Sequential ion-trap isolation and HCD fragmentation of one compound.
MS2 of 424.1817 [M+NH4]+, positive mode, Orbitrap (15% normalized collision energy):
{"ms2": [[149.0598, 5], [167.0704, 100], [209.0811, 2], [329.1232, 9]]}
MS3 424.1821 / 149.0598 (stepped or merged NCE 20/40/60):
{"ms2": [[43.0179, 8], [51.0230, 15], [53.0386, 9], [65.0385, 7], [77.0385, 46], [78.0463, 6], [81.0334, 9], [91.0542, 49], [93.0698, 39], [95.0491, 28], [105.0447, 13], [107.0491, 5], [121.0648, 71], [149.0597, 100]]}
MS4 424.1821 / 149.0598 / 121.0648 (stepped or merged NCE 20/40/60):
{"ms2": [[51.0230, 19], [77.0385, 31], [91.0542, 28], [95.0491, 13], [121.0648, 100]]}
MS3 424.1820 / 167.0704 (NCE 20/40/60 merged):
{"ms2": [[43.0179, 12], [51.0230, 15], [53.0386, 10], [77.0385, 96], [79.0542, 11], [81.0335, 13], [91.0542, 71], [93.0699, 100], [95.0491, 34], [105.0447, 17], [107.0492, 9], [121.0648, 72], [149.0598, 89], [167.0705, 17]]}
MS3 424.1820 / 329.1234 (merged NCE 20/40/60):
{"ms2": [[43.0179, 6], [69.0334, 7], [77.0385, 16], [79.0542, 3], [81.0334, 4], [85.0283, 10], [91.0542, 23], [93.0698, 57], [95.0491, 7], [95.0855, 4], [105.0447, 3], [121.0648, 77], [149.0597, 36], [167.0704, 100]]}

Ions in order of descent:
C17H30NO11+, minus C8H21NO9 gives C9H9O2+, minus CO gives C8H9O+
C17H30NO11+, minus C8H19NO8 gives C9H11O3+
C17H30NO11+, minus C2H9NO3 gives C15H21O8+
1. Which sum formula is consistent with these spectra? C17H26O11
2. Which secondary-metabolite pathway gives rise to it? Terpenoids > Monoterpenoids > Iridoids monoterpenoids
3. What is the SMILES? CC(=O)OC1(C)CC(O)C2(O)C=COC(OC3OC(CO)C(O)C(O)C3O)C12
4. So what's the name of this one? 8-O-Acetylharpagide
